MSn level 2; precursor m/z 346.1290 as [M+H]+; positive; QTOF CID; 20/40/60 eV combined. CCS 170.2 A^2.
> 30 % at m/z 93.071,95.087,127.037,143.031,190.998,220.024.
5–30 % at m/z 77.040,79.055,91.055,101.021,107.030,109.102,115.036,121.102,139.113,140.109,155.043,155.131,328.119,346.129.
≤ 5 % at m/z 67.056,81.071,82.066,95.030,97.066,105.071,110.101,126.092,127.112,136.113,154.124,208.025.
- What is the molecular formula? C16H21F2NO3S
- Any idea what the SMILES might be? Cc1cc(S(=O)(=O)NCC2CCOC3(CCC3)C2)c(F)cc1F
- Identity: 2,4-difluoro-5-methyl-N-({5-oxaspiro[3.5]nonan-8-yl}methyl)benzene-1-sulfonamide
